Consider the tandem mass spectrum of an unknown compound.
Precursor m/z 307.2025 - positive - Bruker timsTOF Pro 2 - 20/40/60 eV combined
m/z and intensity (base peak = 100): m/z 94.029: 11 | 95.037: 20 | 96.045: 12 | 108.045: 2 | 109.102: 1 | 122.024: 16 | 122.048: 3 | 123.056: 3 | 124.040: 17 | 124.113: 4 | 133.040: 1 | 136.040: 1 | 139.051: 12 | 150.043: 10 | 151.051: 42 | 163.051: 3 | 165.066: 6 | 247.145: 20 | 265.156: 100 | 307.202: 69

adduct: [M+H]+
precursor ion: C17H27N2O3+
formula: C17H26N2O3
groups: amide, alcohol, pyridine
smiles: c1ncc(OC(C)C)cc1C(=O)NCC(O)C1CCCCC1
